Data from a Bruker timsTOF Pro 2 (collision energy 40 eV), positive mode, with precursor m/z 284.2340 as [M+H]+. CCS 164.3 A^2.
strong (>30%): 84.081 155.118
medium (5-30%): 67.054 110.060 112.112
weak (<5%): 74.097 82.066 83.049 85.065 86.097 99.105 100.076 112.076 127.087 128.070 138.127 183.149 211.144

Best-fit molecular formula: C15H29N3O2
SMILES: CCN(CC)C1CCN(C(=O)NCC2CCCO2)CC1
